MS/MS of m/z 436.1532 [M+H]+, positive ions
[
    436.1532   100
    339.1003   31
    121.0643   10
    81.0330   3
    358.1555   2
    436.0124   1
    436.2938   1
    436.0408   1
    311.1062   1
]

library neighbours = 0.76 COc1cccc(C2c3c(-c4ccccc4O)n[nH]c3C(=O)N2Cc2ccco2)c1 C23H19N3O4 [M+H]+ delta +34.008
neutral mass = 435.1462
formula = C23H22ClN5O2
fragments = 339.1003 C18H16ClN4O+, 81.0330 C5H5O+
rdbe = 15
name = 1-[2-(2-CHLOROPHENYL)PYRAZOLO[1,5-A]PYRAZIN-4-YL]-N-[(FURAN-2-YL)METHYL]PIPERIDINE-3-CARBOXAMIDE
smiles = c1(N2CCCC(C(=O)NCc3ccco3)C2)nccn2nc(-c3ccccc3Cl)cc12
instrument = Orbitrap ID-X
collision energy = NCE 20%
